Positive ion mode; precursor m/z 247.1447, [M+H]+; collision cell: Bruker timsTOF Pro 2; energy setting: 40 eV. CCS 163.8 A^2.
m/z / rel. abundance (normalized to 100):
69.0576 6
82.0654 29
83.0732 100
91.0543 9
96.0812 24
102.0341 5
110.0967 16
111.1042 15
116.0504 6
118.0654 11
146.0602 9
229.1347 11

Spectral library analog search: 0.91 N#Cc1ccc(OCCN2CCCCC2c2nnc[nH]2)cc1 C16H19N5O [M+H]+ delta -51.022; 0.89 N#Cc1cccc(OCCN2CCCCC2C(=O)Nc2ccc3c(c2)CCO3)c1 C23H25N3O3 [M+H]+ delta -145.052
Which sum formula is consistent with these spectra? C14H18N2O2
Write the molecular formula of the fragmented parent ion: C14H19N2O2+
For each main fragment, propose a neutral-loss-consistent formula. 111.1042 C7H13N+, 110.0967 C7H12N+, 96.0812 C6H10N+, 83.0732 C5H9N+, 82.0654 C5H8N+
Anyone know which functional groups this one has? alcohol, tertiary amine, nitrile, benzene ring, piperidine
Enter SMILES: N#Cc1cccc(OCCN2CCCC(O)C2)c1
